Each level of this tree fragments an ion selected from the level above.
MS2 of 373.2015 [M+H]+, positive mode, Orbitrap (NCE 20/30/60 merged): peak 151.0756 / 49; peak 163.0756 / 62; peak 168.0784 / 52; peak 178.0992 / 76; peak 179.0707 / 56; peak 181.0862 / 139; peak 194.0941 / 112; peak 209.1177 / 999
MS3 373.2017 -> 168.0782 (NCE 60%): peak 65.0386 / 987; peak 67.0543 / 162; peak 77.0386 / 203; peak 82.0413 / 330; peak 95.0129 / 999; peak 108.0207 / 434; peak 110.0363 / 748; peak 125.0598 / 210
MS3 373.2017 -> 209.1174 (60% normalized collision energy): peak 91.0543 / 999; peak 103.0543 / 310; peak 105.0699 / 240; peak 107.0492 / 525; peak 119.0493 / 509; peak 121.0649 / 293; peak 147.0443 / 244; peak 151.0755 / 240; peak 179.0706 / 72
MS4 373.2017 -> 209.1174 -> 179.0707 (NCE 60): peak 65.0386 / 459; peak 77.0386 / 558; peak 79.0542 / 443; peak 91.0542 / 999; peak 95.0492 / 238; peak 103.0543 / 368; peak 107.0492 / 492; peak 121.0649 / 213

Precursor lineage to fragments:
C22H29O5+ -(C13H17O2)-> C9H12O3+
C22H29O5+ -(C10H12O2)-> C12H17O3+ -(C2H6)-> C10H11O3+
{"formula": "C22H28O5", "smiles": "C=CCc1ccc(OC(C)Cc2cc(OC)c(OC)c(OC)c2)c(OC)c1"}
